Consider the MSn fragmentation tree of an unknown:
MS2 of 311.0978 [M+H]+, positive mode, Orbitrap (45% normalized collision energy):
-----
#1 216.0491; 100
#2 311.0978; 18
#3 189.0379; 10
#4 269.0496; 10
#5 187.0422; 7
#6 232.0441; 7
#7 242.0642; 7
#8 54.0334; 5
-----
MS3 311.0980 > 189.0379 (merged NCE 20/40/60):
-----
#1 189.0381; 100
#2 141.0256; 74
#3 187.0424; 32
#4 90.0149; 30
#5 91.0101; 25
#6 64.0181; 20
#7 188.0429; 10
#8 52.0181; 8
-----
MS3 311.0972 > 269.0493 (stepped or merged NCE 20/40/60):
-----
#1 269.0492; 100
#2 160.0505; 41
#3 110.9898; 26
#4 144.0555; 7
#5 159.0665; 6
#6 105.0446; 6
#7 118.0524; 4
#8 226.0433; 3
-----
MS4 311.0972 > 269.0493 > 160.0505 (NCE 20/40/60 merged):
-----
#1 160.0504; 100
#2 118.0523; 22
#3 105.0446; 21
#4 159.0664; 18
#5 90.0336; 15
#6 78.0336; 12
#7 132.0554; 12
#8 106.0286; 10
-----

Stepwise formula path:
C11H10F3N8+ -(C5H6N4)-> C6H4F3N4+
C11H10F3N8+ -(C3H6)-> C8H4F3N8+
FORMULA	C11H9F3N8
SMILES	n12nc(N3CC(n4nccn4)C3)ccc1nnc2C(F)(F)F
